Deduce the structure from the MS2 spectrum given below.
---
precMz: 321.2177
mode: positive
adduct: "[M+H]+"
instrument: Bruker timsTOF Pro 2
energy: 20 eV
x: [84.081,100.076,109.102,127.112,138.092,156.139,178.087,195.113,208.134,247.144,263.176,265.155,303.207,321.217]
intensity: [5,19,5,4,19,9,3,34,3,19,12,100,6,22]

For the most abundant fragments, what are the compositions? 265.155 C14H21N2O3+, 247.144 C14H19N2O2+, 195.113 C10H15N2O2+. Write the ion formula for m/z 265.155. C14H21N2O3+. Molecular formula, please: C18H28N2O3. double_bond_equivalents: 6. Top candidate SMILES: CCOc1ccccc1NC(=O)CNC1CC(C)(C)OC1(C)C.
